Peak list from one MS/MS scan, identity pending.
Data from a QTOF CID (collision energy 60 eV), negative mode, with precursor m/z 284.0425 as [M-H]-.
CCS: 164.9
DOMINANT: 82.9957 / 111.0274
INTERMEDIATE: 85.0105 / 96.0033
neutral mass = 285.0493
precursor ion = C12H14NO3S2-
fragments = 111.0274 C6H7S-; 96.0033 C5H4S-; 85.0105 C4H5S-; 82.9957 C4H3S-
formula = C12H15NO3S2
rdbe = 6
groups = carboxylic acid, amide, thioether, thiophene
smiles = CCc1ccsc1C(=O)NC1(C(=O)O)CCSC1
